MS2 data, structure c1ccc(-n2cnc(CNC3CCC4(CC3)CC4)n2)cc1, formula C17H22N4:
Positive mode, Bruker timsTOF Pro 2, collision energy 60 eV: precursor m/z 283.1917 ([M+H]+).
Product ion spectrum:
Large, >30%: [77.039 [C6H5+]; 103.054]
Medium, 5-30%: [65.039 [C5H5+]; 67.054 [C5H7+]; 79.054 [C6H7+]; 81.070 [C6H9+]]
Small, <5%: [91.042; 91.054 [C7H7+]; 102.046; 158.072 [C9H8N3+]]
